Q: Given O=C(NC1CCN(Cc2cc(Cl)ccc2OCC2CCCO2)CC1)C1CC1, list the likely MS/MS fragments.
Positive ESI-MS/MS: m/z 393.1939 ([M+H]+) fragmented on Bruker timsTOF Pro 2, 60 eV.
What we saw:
77.040	7
91.055	19
113.016	6
115.055	34
117.071	44
125.016	53
129.071	6
131.050	31
139.032	10
141.011	28
145.066	22
146.073	100
153.047	24
155.026	34
163.032	6
179.027	21
181.042	14
